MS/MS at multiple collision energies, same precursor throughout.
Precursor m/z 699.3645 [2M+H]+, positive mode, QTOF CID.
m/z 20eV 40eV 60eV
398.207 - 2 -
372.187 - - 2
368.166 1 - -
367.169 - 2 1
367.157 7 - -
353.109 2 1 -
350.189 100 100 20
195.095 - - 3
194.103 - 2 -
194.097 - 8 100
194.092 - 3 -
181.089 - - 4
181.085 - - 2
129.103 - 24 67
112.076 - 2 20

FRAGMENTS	194.097 C14H12N+, 129.103 C6H13N2O+, 112.076 C6H10NO+
FORMULA	C21H23N3O2
SMILES	NC(=O)C1CCN(C(=O)CNc2ccc3c(c2)Cc2ccccc2-3)CC1
